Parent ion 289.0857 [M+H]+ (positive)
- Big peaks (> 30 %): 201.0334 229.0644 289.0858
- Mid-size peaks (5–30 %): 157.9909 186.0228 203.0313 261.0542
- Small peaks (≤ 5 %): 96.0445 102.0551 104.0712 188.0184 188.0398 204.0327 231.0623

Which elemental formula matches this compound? C11H16N2O5S. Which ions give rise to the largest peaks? 261.0542 C9H13N2O5S+, 229.0644 C9H13N2O3S+, 201.0334 C7H9N2O3S+, 186.0228 C7H8NO3S+, 157.9909 C5H4NO3S+. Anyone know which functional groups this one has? carboxylic acid; sulfonamide; pyridine. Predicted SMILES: CCOc1ccc(S(=O)(=O)N(C)CCC(=O)O)cn1. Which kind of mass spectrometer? Bruker timsTOF Pro 2. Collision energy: 20 eV. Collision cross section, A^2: 160.8.
